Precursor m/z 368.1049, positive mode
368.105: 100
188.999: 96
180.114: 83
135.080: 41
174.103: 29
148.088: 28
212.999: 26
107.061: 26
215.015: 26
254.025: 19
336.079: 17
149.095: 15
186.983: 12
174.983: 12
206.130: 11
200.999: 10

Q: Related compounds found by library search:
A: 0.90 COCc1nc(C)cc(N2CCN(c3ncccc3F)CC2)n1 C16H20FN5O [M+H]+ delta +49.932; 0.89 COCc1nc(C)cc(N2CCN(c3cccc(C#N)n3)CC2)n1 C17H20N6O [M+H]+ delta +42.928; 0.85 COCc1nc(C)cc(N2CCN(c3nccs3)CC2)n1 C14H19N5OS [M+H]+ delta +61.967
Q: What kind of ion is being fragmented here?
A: [M+H]+
Q: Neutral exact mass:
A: 367.0967
Q: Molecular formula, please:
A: C16H19Cl2N5O
Q: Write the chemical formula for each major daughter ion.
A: 336.079 C15H16Cl2N5+; 215.015 C9H9Cl2N2+; 212.999 C9H7Cl2N2+; 188.999 C7H7Cl2N2+; 180.114 C9H14N3O+; 174.103 C10H12N3+; 148.088 C8H10N3+; 107.061 C6H7N2+
Q: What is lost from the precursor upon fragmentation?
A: CH4O (methanol) to 336.079
Q: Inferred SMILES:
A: COCc1nc(C)cc(N2CCN(c3ncc(Cl)cc3Cl)CC2)n1
Q: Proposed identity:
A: 4-[4-(3,5-dichloropyridin-2-yl)piperazin-1-yl]-2-(methoxymethyl)-6-methylpyrimidine
Q: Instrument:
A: Bruker timsTOF Pro 2
Q: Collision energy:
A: 40 eV
Q: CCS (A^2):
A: 190.1
